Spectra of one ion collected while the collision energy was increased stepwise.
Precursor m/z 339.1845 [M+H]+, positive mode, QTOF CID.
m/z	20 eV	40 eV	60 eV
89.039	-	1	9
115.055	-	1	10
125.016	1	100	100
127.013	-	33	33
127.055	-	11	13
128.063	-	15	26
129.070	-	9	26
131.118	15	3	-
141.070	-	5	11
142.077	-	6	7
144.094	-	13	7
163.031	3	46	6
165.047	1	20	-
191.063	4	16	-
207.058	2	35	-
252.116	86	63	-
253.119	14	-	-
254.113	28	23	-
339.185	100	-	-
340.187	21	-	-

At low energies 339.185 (C18H28ClN2O2+) dominates the spectrum; 125.016 (C7H6Cl+) does so at high energies.
Question: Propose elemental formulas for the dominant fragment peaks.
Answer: 252.116 C14H19ClNO+; 207.058 C12H12ClO+; 191.063 C12H12Cl+; 165.047 C10H10Cl+; 163.031 C10H8Cl+; 144.094 C11H12+; 141.070 C11H9+; 131.118 C6H15N2O+
Question: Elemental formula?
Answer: C18H27ClN2O2
Question: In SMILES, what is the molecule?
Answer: CCCNC(=O)C(C)NCC1(c2cccc(Cl)c2)CCOCC1
